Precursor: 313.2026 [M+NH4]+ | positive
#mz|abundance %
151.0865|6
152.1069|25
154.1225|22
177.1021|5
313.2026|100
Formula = C18H21N3O
Fragments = 177.1021 C10H13N2O+, 151.0865 C8H11N2O+
Groups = amide, aniline nitrogen, benzene ring
Smiles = CCc1[nH]ccc1C(=O)N1CCN(C2CC2)c2ccccc21
Instrument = Orbitrap ID-X
Collision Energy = NCE 20%
